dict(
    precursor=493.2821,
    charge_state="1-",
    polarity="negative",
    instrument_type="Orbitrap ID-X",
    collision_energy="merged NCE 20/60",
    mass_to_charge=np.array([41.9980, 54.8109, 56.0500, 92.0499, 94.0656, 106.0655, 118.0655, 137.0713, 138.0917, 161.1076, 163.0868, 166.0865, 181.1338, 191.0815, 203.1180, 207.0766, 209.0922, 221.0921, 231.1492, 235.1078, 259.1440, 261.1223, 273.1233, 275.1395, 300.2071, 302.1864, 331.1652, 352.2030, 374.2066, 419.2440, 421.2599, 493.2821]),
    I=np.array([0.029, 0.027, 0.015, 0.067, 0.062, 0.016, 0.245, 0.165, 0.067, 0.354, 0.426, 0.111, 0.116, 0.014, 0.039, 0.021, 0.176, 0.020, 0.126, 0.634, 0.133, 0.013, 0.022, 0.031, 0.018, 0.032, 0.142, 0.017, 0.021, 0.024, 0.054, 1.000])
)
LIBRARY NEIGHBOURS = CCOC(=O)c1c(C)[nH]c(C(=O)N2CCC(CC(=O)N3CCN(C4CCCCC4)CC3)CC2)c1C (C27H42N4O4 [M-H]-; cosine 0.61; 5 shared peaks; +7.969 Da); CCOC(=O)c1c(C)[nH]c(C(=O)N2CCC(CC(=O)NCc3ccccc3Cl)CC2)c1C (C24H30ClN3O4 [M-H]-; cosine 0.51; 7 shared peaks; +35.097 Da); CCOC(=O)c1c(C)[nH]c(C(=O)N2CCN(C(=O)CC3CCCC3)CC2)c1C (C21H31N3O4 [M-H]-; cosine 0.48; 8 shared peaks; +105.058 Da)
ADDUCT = [M-H]-
CANDIDATE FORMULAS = C28H38N4O4 (+0.1 ppm), C26H46ClF2O2P (+0.4 ppm), C26H43N2O5P (-3.2 ppm); 66 CHNOPSFCl formulas within 5 ppm
FORMULA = C28H38N4O4
SMILES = CCOC(=O)c1c(C)[nH]c(C(=O)N2CCC(C(C)C(=O)N3CCN(c4ccccc4)CC3)CC2)c1C
